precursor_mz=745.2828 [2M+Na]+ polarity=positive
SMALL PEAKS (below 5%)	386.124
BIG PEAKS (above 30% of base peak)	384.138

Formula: C18H23N3O3S
Instrument: Bruker timsTOF Pro 2
Collision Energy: 20 eV
Ccs: 260.1
